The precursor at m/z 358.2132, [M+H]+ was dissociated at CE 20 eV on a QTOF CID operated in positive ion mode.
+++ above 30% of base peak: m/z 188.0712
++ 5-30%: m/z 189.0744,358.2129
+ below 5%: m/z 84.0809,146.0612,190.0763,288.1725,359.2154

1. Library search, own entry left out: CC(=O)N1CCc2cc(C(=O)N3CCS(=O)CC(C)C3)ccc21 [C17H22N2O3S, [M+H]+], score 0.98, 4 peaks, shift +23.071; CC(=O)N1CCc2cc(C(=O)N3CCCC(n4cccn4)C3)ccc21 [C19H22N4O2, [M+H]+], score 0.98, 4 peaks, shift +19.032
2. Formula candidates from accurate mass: C20H27N3O3 (+1.9 ppm), C17H31N3O3S (-7.5 ppm), C13H32FN5OS2 (+7.5 ppm), C25H27NO (-9.4 ppm); 41 CHNOPSFCl formulas within 10 ppm
3. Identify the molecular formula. C20H27N3O3
4. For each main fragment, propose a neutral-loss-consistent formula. 188.0712 C11H10NO2+
5. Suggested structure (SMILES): CC(=O)N1CCc2cc(C(=O)N3CCCC(NC(=O)C(C)C)C3)ccc21
